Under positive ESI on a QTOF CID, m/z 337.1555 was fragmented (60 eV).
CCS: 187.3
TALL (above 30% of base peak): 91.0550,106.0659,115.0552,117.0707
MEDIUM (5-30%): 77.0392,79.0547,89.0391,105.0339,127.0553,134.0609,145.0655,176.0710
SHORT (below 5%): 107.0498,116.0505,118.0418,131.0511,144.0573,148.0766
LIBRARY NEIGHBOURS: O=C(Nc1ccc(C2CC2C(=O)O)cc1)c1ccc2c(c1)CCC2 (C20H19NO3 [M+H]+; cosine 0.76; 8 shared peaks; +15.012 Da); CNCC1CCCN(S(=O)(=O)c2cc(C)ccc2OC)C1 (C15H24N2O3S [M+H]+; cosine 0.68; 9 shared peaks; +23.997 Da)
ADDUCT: [M+H]+
CANDIDATE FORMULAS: C20H20N2O3 (+2.5 ppm), C12H25ClN6OS (-5.0 ppm), C15H20F4N2O2 (+6.3 ppm); 53 CHNOPSFCl formulas within 10 ppm
FORMULA: C20H20N2O3
FRAGMENTS: 117.0707 C9H9+, 115.0552 C9H7+, 106.0659 C7H8N+, 91.0550 C7H7+, 89.0391 C7H5+
GROUPS: amide; benzene ring; furan
SMILES: CC(=O)NCc1ccc(C(=O)NCCc2cc3ccccc3o2)cc1
